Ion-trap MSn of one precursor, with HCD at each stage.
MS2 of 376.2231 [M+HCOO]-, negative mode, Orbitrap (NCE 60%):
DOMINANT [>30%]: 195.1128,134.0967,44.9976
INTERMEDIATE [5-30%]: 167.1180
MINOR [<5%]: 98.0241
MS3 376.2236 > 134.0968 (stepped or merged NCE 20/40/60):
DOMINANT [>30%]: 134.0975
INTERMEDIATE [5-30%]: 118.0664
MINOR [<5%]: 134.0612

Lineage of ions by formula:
C20H30N3O4- -(C11H18N2O4)-> C9H12N-
What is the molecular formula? C19H29N3O2
Elucidated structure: c1cc(NC(=O)CCC(=O)NCCN2CCCC2)ccc1C(C)C
